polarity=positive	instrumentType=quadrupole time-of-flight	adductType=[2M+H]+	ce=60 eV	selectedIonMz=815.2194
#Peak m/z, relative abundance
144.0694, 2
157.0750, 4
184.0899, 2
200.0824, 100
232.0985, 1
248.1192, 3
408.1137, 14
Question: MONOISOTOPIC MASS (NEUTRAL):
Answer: 407.1052
Question: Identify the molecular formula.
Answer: C20H17N5O3S
Question: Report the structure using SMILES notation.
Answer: Cc1cc(Oc2ncccn2)ccc1NS(=O)(=O)c1cnn(-c2ccccc2)c1
